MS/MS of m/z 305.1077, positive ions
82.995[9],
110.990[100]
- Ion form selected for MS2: [M+H]+
- Give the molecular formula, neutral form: C14H16N4O2S
- What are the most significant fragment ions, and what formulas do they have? 110.990 C5H3OS+, 82.995 C4H3S+
- Proposed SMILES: COc1ccnc(N2CCN(C(=O)c3cccs3)CC2)n1
- Which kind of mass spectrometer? Bruker timsTOF Pro 2
- Energy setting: 60 eV
- Collision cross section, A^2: 161.6
